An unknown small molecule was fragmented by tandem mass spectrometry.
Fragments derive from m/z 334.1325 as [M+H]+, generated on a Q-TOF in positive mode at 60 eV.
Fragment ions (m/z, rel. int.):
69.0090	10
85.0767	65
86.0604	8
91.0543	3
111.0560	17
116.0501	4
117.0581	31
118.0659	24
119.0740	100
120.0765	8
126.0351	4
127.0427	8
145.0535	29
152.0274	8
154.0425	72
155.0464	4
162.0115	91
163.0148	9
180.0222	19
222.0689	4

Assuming [M+H]+, what neutral mass results? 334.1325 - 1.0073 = 333.1252 Da.
Formula: C17H20ClN3O2, +2.5 ppm, RDBE 9 (one of 59 candidates at 10 ppm).
Fragment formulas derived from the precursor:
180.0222 C9H7ClNO+, loss of C8H14N2O
162.0115 C9H5ClN+, loss of C8H16N2O2
154.0425 C8H9ClN+, loss of C9H12N2O2
119.0740 C8H9N+, loss of C9H12ClN2O2
118.0659 C8H8N+, loss of C9H13ClN2O2
117.0581 C8H7N+, loss of C9H14ClN2O2
85.0767 C4H9N2+, loss of C13H12ClNO2
Identified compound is 1-(6-chloro-2,3-dihydro-1H-indol-1-yl)-4-(3-propyl-1,2,4-oxadiazol-5-yl)butan-1-one; C17H20ClN3O2; CCCc1noc(CCCC(=O)N2CCc3ccc(Cl)cc32)n1
